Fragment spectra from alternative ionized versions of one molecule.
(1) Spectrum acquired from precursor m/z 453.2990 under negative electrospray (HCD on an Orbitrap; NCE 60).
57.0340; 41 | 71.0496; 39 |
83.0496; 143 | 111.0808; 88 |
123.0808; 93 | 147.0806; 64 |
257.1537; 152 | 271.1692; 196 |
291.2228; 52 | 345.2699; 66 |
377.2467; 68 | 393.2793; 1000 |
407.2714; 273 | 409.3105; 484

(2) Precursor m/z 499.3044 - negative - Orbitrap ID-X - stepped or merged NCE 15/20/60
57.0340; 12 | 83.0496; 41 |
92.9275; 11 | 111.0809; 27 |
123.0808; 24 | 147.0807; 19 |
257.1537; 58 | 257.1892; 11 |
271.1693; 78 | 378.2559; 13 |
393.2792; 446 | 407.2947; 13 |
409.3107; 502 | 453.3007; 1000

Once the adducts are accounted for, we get 454.3063 from 453.2990 as [M-H]-; 454.3062 from 499.3044 as [M+HCOO]-.
Formula: C29H42O4
Fragments: from the [M-H]- precursor, 409.3105 C28H41O2-; 393.2793 C27H37O2-; 271.1692 C18H23O2-; 257.1537 C17H21O2-; 83.0496 C5H7O-
Smiles: C=C(CCC(C)C1CCC2C3=C(C(=O)CC21C)C1(C)CCC(=O)C(C)C1CC3)C(C)C(=O)O
Name: Antcin A
